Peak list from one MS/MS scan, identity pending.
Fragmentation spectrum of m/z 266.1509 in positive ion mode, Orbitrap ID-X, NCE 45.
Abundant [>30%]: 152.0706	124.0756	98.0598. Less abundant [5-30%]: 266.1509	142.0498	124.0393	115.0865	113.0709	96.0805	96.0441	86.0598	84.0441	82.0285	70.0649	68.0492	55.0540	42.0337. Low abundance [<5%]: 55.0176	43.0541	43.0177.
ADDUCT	[M+H]+
FORMULA	C13H19N3O3
SMILES	Cc1nc(C(C)C)oc1C(=O)N1CCC(C(N)=O)C1
